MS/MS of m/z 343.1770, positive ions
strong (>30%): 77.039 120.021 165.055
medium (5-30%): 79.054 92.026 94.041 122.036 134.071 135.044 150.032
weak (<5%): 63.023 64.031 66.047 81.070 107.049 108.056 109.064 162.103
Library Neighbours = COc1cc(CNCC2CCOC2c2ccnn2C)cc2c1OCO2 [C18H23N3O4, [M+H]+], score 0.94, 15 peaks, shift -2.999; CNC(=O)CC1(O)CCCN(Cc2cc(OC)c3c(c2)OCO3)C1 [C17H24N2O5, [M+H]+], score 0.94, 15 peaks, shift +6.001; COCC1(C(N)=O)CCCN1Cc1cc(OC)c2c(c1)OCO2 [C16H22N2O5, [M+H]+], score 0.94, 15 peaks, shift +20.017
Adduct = [M+H]+
Candidate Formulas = C18H22N4O3 (+1.6 ppm), C14H26F3N2O2P (+3.9 ppm), C11H19FN10O2 (+6.1 ppm); 49 CHNOPSFCl formulas within 10 ppm
Formula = C18H22N4O3
Diagnostic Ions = 135.044 = methylenedioxybenzyl or methoxybenzoyl, 77.039 = phenyl
Groups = methoxy; secondary amine; benzene ring; piperidine; pyrimidine
Smiles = COc1cc(CNC2CCCN(c3ncccn3)C2)cc2c1OCO2
Instrument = Bruker timsTOF Pro 2
Collision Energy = 60 eV
Ccs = 179.9
